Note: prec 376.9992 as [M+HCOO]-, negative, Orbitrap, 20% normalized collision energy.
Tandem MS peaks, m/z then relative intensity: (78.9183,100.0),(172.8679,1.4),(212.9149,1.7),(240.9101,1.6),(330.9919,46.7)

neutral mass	332.0008
fragments	330.9919 C11H12BrN2O5-; 78.9183 Br-
formula	C11H13BrN2O5
smiles	O=c1[nH]c(=O)n(C2CC(O)C(CO)O2)cc1C=CBr
name	Brivudine
